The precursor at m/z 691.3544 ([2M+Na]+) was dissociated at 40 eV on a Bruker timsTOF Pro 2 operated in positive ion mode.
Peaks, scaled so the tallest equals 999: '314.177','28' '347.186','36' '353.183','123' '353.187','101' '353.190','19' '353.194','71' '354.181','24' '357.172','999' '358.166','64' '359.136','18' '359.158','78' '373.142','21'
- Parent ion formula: C34H52N8NaO2S2+
- Formula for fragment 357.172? C17H26N4NaOS+
- Elemental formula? C17H26N4OS
- Please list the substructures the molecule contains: urea; thiophene; pyrazole
- SMILES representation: Cc1ccc(CNC(=O)NC(C)c2cn(C(C)(C)C)nc2C)s1
